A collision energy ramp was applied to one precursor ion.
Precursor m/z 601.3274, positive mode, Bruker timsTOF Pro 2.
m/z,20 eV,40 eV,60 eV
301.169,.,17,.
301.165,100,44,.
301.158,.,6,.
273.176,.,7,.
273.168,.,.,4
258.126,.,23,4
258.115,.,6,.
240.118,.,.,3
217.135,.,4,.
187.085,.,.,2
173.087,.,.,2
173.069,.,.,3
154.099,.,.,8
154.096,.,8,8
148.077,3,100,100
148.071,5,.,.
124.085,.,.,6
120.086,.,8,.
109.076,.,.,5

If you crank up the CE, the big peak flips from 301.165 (C16H21N4O2+) to 148.077 (C9H10NO+).
Adduct	[2M+H]+
Fragments	301.165 C16H21N4O2+; 258.126 C14H16N3O2+; 148.077 C9H10NO+
Formula	C16H20N4O2
Name	N-ethyl-N-(1-methyl-1H-pyrazol-4-yl)-2,3,4,5-tetrahydro-1,4-benzoxazepine-5-carboxamide
Smiles	C1COc2ccccc2C(C(=O)N(CC)c2cnn(C)c2)N1
